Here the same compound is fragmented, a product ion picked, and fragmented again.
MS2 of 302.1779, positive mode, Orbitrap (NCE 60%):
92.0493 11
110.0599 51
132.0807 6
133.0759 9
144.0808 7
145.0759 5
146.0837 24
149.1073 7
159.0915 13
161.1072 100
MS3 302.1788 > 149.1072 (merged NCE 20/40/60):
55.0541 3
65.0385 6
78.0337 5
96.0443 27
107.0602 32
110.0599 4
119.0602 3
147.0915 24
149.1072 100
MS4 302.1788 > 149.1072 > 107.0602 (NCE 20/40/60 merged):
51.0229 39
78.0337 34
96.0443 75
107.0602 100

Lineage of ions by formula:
C16H21FN5+ -(C7H8FN3)-> C9H13N2+ -(C3H6)-> C6H7N2+
Question: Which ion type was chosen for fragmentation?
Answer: [M+H]+
Question: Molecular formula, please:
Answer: C16H20FN5
Question: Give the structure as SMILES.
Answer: CCc1ncnc(NCc2cccnc2N2CCCC2)c1F
